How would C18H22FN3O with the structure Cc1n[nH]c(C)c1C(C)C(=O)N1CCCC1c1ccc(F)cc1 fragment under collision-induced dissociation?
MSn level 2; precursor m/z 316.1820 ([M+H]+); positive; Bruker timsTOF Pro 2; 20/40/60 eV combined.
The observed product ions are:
BEGIN PEAKS
(68.0500 33)
(82.0655 50)
(83.0732 57)
(109.0458 144)
(123.0926 938)
(134.0535 24)
(149.0769 79)
(151.0869 26)
(316.1824 999)
END PEAKS
